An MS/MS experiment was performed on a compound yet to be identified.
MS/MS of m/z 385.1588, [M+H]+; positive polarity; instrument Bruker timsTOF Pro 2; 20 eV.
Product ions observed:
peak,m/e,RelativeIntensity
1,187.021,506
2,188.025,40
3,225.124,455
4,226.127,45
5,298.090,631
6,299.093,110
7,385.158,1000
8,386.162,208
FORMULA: C21H24N2O3S
SMILES: O=C(c1ccc(-c2ccccc2)s1)N1CCCC(C(=O)N2CCOCC2)C1
